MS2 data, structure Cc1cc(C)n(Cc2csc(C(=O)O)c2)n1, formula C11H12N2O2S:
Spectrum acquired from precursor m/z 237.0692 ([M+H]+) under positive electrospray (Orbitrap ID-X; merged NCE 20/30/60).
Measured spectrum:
strong (>30%): 141.0001 [C6H5O2S+]
medium (5-30%): 53.0384 97.0104 [C5H5S+] 122.9897 [C6H3OS+] 237.0692 [C11H13N2O2S+]
weak (<5%): 44.9793 94.9947 [C5H3S+]
